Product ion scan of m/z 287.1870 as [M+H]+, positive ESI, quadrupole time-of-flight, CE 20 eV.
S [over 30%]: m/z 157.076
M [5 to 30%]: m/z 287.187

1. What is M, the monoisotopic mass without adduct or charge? 286.1794
2. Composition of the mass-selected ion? C16H23N4O+
3. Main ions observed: 157.076 C10H9N2+
4. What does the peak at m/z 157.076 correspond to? C10H9N2+
5. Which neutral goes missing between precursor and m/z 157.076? C6H14N2O
6. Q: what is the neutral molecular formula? C16H22N4O
7. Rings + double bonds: 8
8. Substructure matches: secondary amine, tertiary amine, benzene ring, morpholine, pyrazole
9. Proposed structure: CN1CCOC(CNCc2ccc(-n3cccn3)cc2)C1
10. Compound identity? [(4-methylmorpholin-2-yl)methyl]({[4-(1H-pyrazol-1-yl)phenyl]methyl})amine
